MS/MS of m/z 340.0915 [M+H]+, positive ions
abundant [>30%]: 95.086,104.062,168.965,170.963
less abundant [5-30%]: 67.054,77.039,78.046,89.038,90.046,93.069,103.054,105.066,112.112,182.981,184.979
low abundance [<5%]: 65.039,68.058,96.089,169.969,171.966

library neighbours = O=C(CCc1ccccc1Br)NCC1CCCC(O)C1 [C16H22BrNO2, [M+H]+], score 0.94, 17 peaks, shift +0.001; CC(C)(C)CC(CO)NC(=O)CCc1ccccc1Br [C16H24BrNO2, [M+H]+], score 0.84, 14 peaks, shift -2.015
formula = C16H22BrNO2
precursor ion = C16H23BrNO2+
smiles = O=C(CCc1ccc(Br)cc1)NCC1CCCC(O)C1
instrument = Bruker timsTOF Pro 2
collision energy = 60 eV
ccs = 170.2
